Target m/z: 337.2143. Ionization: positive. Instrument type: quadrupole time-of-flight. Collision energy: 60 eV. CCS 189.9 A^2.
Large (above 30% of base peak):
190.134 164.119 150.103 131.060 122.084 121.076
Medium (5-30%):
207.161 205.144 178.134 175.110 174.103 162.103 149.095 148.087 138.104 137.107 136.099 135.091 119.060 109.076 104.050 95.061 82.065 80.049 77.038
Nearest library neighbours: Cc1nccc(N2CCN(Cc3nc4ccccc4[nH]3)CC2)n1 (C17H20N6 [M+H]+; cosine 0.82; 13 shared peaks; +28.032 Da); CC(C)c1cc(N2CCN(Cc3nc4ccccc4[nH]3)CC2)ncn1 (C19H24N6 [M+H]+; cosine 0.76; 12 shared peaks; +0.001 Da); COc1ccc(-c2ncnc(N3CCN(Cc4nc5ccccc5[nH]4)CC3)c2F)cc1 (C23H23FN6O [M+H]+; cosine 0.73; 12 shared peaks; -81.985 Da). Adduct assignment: [M+H]+. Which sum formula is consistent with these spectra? C19H24N6. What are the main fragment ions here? 164.119 C9H14N3+; 131.060 C8H7N2+; 121.076 C7H9N2+. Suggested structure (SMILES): C1CN(Cc2nc3ccccc3[nH]2)CCN1c1cc(C)nc(CC)n1.
